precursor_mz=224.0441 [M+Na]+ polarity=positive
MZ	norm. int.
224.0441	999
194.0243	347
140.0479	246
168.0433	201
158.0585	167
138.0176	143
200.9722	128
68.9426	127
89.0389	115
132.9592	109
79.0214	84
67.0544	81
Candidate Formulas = C7H8FN3O3 (-0.4 ppm), C8H12NO3P (-3.0 ppm), C9H12ClNO2 (-3.9 ppm); 5 CHNOPSFCl formulas within 5 ppm
Formula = C7H8FN3O3
Smiles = O=C(O)c1cn(C2COCC2F)nn1
Instrument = Orbitrap ID-X, MSn scans merged into one pseudo-MS2
Collision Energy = merged NCE 15/20/40/60
